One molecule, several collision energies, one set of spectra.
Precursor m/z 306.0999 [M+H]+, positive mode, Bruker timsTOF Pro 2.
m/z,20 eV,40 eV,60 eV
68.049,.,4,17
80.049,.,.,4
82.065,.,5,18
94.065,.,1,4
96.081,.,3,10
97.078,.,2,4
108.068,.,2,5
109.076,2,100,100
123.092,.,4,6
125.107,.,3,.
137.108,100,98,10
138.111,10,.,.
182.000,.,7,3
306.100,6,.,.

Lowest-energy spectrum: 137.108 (C8H13N2+) on top. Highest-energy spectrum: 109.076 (C6H9N2+) on top.
1. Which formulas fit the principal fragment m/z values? 137.108 C8H13N2+, 109.076 C6H9N2+
2. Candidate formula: C11H14F3N5S
3. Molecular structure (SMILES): CCn1nc(C)c(CNc2nnc(C(F)(F)F)s2)c1C
